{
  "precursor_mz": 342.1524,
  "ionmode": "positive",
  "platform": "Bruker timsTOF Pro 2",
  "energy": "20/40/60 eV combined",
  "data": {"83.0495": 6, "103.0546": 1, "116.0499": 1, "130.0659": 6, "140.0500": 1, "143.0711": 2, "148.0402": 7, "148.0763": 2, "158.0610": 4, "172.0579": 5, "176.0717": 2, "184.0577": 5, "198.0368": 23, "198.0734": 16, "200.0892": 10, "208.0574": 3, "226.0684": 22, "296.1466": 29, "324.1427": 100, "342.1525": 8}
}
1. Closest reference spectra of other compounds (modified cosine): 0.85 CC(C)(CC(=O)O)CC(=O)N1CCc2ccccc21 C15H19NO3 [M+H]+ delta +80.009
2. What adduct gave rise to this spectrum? [M+H]+
3. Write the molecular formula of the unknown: C17H21F2NO4
4. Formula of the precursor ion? C17H22F2NO4+
5. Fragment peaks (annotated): 324.1427 C17H20F2NO3+, 296.1466 C16H20F2NO2+, 226.0684 C11H10F2NO2+, 198.0734 C10H10F2NO+, 198.0368 C9H6F2NO2+
6. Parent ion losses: H2O (water) to 324.1427; CH2O2 (formic acid (or H2O + CO)) to 296.1466
7. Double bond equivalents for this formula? 7
8. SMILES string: CC(C)(CC(=O)O)CC(=O)N1CCCc2cc(OC(F)F)ccc21
